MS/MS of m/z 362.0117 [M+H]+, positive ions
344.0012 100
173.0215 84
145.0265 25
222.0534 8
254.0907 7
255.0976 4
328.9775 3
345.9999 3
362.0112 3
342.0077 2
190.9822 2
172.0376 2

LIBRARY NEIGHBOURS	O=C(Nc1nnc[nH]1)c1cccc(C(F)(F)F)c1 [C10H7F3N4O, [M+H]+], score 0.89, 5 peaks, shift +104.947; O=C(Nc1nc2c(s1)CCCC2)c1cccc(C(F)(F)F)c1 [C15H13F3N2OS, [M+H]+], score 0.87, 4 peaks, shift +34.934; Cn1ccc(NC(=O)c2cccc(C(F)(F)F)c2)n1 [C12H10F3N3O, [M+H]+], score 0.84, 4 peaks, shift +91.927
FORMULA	C13H11BrF3N3O
FRAGMENTS	344.0012 C13H10BrF3N3+, 255.0976 C12H12F3N3+, 254.0907 C12H11F3N3+, 173.0215 C8H4F3O+, 145.0265 C7H4F3+
NEUTRAL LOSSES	H2O (water) to 344.0012
RDBE	8
SMILES	CCc1n[nH]c(NC(=O)c2cccc(C(F)(F)F)c2)c1Br
INSTRUMENT	Bruker timsTOF Pro 2
COLLISION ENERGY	40 eV
CCS	171.7
